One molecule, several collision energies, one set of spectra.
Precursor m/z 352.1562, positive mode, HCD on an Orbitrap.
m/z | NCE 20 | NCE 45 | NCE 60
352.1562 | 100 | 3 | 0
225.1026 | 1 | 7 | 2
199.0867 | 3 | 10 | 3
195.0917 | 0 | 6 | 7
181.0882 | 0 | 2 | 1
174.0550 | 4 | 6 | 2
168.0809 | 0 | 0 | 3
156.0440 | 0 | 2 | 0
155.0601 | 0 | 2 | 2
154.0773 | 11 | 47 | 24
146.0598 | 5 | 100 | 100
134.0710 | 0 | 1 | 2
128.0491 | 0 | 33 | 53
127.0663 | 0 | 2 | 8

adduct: [M+H]+
fragments: 154.0773 C7H9FN3+, 128.0491 C9H6N+
formula: C19H18FN5O
smiles: Cc1ncnc(N2CCN(C(=O)c3nccc4ccccc34)CC2)c1F
